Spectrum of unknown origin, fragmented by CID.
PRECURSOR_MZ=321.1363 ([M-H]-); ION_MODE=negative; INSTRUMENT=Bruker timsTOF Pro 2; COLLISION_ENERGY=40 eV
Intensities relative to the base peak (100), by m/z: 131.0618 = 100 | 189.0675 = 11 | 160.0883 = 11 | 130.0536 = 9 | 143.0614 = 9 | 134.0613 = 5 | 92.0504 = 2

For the [M-H]- case the neutral comes to 321.1363 + 1.0073 = 322.1436 Da.
Formula: C18H18N4O2, +1.9 ppm, RDBE 12 (one of 38 candidates at 10 ppm).
What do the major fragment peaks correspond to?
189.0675 C10H9N2O2-, loss of C8H8N2
160.0883 C9H10N3-, loss of C9H7NO2
143.0614 C9H7N2-, loss of C9H10N2O2
134.0613 C8H8NO-, loss of C10H9N3O
131.0618 C8H7N2-, loss of C10H10N2O2
130.0536 C8H6N2-, loss of C10H11N2O2
Cleaved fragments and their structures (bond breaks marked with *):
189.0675 *CNC(=O)c1ccc(NC(C)=O)cc1
160.0883 *NCCc1nc2ccccc2[nH]1
143.0614 *CCc1nc2ccccc2[nH]1
134.0613 *c1ccc(NC(C)=O)cc1
The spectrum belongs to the C18H18N4O2 compound CC(=O)Nc1ccc(C(=O)NCCc2nc3ccccc3[nH]2)cc1.
